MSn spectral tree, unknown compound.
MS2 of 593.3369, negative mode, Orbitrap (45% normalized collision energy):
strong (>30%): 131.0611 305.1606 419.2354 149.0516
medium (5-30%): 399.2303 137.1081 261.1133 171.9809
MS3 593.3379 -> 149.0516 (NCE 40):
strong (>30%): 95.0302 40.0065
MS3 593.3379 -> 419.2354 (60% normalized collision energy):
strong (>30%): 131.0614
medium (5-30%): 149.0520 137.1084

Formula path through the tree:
C31H42FN8O3- -(C7H14N2O3)-> C24H28FN6-
1. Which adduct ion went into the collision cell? [M-H]-
2. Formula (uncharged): C31H43FN8O3
3. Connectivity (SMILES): C(C(=O)NCCOCCOCCN)c1ccc(Nc2nc(NCc3ccc(F)cc3)nc(NCC3CCCCC3)n2)cc1
4. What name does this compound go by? AP-III-a4
